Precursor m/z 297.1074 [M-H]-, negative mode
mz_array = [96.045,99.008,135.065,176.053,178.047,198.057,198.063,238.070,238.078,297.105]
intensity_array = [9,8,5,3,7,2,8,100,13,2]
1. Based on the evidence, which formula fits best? C11H17F3N2O4
2. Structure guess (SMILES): C1CCN(C(=O)COCC(F)(F)F)CC1(O)CC(N)=O
3. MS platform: Bruker timsTOF Pro 2
4. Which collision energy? 20 eV
5. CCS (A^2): 159.7
